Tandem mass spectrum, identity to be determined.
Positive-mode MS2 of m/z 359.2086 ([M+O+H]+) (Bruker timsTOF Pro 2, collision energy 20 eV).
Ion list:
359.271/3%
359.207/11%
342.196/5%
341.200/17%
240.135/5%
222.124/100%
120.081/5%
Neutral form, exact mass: 342.2056. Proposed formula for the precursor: C19H27N4O3+. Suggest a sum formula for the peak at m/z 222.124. C11H16N3O2+. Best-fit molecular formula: C19H26N4O2. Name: (3S,4S)-1-benzyl-N-[1-(2-methoxyethyl)-1H-pyrazol-3-yl]-4-methylpyrrolidine-3-carboxamide. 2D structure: COCCn1ccc(NC(=O)C2CN(Cc3ccccc3)CC2C)n1.
